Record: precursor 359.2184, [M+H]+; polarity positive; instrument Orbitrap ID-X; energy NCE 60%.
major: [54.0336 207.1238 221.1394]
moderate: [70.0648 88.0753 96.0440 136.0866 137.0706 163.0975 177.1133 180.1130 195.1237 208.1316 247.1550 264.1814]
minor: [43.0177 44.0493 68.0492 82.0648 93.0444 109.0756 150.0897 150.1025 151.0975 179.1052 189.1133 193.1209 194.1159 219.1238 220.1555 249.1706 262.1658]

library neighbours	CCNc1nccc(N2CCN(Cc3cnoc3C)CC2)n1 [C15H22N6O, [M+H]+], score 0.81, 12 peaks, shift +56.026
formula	C18H26N6O2
fragments	247.1550 C13H19N4O+, 221.1394 C11H17N4O+, 207.1238 C10H15N4O+, 195.1237 C9H15N4O+, 54.0336 C3H4N+
rdbe	9
groups	tertiary amine, piperazine, morpholine, pyrimidine
smiles	Cc1nc(N2CCOCC2)cc(N2CCN(Cc3cnoc3C)CC2)n1
name	4-(2-methyl-6-{4-[(5-methyl-1,2-oxazol-4-yl)methyl]piperazin-1-yl}pyrimidin-4-yl)morpholine
